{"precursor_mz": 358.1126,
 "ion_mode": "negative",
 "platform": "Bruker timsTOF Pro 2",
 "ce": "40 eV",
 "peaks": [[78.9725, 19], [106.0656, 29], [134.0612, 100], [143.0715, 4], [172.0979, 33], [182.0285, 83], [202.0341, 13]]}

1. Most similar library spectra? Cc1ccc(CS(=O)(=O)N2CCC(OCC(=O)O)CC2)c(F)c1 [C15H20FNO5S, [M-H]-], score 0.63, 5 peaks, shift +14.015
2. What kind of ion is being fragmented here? [M-H]-
3. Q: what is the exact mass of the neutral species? 359.1203
4. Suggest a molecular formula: C16H22FNO5S
5. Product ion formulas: 202.0341 C8H9FNO2S-; 182.0285 C8H8NO2S-; 172.0979 C8H14NO3-; 143.0715 C7H11O3-; 134.0612 C8H8NO-; 106.0656 C7H8N-; 78.9725 HNO2S-
6. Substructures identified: carboxylic acid; sulfonamide; benzene ring; aryl fluoride
7. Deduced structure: Cc1ccc(CS(=O)(=O)NCC(C(=O)O)C2CCOCC2)c(F)c1
